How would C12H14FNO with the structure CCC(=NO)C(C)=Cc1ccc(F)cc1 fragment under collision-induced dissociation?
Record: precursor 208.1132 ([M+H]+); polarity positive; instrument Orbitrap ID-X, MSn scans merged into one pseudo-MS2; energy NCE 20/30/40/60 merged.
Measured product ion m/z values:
176.0871,100%|190.1027,81%|162.0714,70%|123.0240,69%|161.0635,65%|75.0229,63%|208.1131,57%|133.0448,44%
